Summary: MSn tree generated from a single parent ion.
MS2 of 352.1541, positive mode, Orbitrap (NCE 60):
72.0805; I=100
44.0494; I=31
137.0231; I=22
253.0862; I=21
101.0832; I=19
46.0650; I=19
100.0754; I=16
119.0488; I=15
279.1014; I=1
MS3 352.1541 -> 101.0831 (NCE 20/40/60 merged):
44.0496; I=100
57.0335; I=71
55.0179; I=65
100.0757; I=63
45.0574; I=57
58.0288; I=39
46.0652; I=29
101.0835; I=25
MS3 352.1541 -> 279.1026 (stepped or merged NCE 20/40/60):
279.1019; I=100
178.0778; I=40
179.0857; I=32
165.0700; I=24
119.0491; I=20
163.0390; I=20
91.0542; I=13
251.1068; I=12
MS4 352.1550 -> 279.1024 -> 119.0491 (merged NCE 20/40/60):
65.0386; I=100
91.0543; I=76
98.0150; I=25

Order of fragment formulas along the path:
C21H22NO4+ -(C16H11O3)-> C5H11NO+
C21H22NO4+ -(C3H7NO)-> C18H15O3+ -(C10H8O2)-> C8H7O+
1. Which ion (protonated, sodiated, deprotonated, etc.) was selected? [M+H]+
2. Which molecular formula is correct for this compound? C21H21NO4
3. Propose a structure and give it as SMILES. Cc1ccccc1-c1cc(=O)oc2cc(OC(C)C(=O)N(C)C)ccc12
4. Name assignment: IMT1
